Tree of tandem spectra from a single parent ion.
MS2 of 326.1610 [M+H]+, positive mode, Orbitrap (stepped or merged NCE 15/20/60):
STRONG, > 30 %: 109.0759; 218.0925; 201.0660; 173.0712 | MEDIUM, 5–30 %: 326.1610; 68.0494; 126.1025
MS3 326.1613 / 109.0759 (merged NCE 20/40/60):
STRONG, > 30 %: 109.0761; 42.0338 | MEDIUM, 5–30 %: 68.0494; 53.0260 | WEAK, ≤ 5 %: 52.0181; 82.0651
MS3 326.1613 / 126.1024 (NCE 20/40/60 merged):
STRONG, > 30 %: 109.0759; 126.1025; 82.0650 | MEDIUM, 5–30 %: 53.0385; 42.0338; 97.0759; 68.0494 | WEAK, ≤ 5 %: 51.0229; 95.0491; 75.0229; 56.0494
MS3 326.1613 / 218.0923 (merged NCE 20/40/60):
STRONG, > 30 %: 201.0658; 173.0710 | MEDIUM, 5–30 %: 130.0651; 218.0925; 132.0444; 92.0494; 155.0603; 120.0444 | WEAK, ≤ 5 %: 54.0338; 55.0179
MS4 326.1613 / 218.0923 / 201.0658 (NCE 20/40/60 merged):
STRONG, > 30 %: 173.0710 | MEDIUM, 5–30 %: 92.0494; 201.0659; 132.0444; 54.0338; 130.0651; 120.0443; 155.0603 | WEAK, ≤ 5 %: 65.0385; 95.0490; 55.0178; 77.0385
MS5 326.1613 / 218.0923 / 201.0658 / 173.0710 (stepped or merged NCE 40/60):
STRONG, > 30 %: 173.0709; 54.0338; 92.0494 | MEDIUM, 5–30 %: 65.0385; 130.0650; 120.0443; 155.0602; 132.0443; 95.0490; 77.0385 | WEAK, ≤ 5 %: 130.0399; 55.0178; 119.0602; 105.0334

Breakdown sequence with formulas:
C17H20N5O2+, minus C11H11N3O2 gives C6H9N2+
C17H20N5O2+, minus C11H8N2O2 gives C6H12N3+
C17H20N5O2+, minus C6H8N2 gives C11H12N3O2+, minus H3N gives C11H9N2O2+, minus CO gives C10H9N2O+
1. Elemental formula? C17H19N5O2
2. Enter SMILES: Cc1n[nH]c(C)c1CNC(=O)CCc1nc(=O)c2ccccc2[nH]1
